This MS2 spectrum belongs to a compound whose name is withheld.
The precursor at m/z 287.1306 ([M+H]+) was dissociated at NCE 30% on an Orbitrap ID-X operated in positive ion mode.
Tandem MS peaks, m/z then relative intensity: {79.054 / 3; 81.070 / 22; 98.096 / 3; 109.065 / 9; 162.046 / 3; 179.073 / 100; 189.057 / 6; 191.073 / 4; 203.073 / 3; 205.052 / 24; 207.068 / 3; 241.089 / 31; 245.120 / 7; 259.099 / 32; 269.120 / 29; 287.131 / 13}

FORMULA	C15H15FN4O
SMILES	O=C(Nc1ccn(-c2ncccc2F)n1)C1CC12CCC2
NAME	N-[1-(3-fluoropyridin-2-yl)-1H-pyrazol-3-yl]spiro[2.3]hexane-1-carboxamide
